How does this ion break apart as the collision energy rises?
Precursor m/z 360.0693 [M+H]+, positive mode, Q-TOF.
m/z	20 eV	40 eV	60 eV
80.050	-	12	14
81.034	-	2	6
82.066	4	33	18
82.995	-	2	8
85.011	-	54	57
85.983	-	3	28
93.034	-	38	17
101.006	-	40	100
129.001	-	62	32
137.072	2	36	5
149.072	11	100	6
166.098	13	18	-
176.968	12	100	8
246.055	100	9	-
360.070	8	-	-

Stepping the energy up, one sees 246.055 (C8H12N3O4S+) lose its lead to 101.006 (C4H5OS+).
{"formula": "C13H17N3O5S2", "name": "3-methoxy-N-{[(2R,5S)-5-(3-methyl-1,2,4-oxadiazol-5-yl)oxolan-2-yl]methyl}thiophene-2-sulfonamide", "smiles": "COc1ccsc1S(=O)(=O)NCC1CCC(c2nc(C)no2)O1"}
